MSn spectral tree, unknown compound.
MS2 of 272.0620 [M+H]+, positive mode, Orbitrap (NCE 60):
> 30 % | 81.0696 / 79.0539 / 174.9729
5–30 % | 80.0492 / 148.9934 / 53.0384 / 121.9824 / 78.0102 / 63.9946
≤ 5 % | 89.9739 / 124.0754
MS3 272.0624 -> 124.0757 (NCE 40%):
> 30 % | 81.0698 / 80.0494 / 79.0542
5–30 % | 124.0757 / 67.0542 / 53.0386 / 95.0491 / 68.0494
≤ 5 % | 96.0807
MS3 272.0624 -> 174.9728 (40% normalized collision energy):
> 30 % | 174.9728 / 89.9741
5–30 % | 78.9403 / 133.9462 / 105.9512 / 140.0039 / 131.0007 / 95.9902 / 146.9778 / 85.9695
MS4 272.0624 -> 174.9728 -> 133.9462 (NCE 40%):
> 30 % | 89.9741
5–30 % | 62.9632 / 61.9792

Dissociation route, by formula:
C11H15ClN3OS+ -(C4H5ClN2S)-> C7H10NO+
C11H15ClN3OS+ -(C6H11N)-> C5H4ClN2OS+ -(C2H3N)-> C3HClNOS+
FORMULA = C11H14ClN3OS
SMILES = Cc1nsc(NC(=O)N2CC3CCCC32)c1Cl
NAME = N-(4-chloro-3-methyl-1,2-thiazol-5-yl)-6-azabicyclo[3.2.0]heptane-6-carboxamide
